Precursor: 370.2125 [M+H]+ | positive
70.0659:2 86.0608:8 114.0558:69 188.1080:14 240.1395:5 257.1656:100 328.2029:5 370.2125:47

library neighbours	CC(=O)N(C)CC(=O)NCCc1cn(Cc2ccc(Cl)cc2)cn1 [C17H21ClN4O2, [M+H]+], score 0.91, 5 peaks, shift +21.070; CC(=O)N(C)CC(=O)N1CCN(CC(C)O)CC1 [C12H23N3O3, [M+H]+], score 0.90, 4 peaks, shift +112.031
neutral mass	369.2052
candidate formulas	C21H27N3O3 (0.0 ppm), C11H25F2N9O3 (+1.0 ppm), C18H28FN3O4 (-3.1 ppm), C17H31N5S2 (+8.5 ppm), C22H25F2N3 (+9.7 ppm); 45 CHNOPSFCl formulas within 10 ppm
formula	C21H27N3O3
fragments	257.1656 C16H21N2O+; 188.1080 C12H14NO+; 114.0558 C5H8NO2+
groups	amide; benzene ring; pyrrolidine
smiles	CC(=O)N(C)CC(=O)N1CCCC1c1nc(-c2ccccc2)c(C(C)C)o1
instrument	Bruker timsTOF Pro 2
collision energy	20 eV
ccs	186.4
